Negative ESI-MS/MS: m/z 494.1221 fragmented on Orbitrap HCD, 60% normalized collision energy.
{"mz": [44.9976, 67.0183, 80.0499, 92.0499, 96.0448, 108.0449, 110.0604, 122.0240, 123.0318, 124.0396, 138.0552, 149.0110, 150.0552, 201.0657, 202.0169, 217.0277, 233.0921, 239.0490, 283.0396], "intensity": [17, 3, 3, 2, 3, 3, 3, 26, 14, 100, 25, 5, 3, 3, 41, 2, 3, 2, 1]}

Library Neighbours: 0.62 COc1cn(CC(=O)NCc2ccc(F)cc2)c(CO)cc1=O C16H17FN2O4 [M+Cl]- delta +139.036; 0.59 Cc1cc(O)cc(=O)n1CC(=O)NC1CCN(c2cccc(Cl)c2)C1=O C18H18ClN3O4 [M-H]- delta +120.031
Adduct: [M+HCOO]-
Formula: C20H23N3O7S
Fragments: 202.0169 C7H8NO4S-, 124.0396 C6H6NO2-, 122.0240 C6H4NO2-
Smiles: COC(=O)c1cc(S(=O)(=O)N2CCCC2C(=O)Nc2ccc3c(c2)OCCO3)cn1C
